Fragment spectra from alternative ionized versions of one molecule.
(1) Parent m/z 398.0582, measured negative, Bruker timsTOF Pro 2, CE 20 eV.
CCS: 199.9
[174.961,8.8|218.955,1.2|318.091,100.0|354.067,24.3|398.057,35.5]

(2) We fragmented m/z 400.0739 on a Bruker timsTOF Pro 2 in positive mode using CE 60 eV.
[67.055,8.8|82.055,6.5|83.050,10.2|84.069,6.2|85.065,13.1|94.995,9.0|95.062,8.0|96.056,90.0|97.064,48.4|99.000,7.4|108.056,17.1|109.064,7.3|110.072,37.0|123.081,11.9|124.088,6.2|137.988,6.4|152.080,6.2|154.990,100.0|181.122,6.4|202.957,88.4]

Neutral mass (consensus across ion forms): 399.0655 from 398.0582 as [M-H]-, 399.0666 from 400.0739 as [M+H]+
- Based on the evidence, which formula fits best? C16H18ClN3O5S
- Main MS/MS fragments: from the [M+H]+ precursor, 202.957 C7H4ClO3S+, 154.990 C7H4ClO2+, 110.072 C5H8N3+, 108.056 C5H6N3+, 96.056 C4H6N3+
- SMILES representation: c1(NS(=O)(=O)c2ccc(C(=O)O)c(Cl)c2)cnn(C2CCOCC2)c1C
